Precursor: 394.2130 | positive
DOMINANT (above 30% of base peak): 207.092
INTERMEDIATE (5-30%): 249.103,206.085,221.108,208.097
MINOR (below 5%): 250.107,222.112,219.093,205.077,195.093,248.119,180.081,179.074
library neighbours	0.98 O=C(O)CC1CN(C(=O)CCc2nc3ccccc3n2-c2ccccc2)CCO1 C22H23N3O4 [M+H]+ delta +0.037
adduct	[M+H]+
neutral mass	393.2052
formula	C23H27N3O3
fragments	249.103 C16H13N2O+, 207.092 C14H11N2+, 206.085 C14H10N2+
smiles	O=C(CCc1nc2ccccc2n1-c1ccccc1)NCC1(CO)CCOCC1
instrument	Bruker timsTOF Pro 2
collision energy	60 eV
ccs	204.1
